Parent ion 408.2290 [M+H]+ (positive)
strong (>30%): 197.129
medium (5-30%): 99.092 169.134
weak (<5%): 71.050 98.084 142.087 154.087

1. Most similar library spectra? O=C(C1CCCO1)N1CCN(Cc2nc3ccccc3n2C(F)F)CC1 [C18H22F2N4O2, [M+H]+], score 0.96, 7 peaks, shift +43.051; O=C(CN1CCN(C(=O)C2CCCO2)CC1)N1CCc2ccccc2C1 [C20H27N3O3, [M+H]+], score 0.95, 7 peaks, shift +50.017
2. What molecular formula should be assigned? C24H29N3O3
3. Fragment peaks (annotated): 197.129 C10H17N2O2+; 169.134 C9H17N2O+; 99.092 C5H11N2+
4. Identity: N-{[1,1'-biphenyl]-2-yl}-3-[4-(oxolane-2-carbonyl)piperazin-1-yl]propanamide
5. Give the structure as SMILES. O=C(CCN1CCN(C(=O)C2CCCO2)CC1)Nc1ccccc1-c1ccccc1
6. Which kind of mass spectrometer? Bruker timsTOF Pro 2
7. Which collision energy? 40 eV
8. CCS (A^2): 205.6
